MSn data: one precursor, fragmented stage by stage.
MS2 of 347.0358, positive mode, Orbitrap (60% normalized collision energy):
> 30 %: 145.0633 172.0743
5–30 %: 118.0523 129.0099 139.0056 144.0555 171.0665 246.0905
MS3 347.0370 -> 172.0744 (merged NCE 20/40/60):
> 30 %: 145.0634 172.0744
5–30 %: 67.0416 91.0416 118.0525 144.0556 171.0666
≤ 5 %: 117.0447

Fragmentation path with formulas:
C15H12ClN4O2S+ -(C6H4ClO2S)-> C9H8N4+
ADDUCT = [M+H]+
FORMULA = C15H11ClN4O2S
SMILES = O=S(=O)(Nc1ccc(-c2cncnc2)cn1)c1cccc(Cl)c1
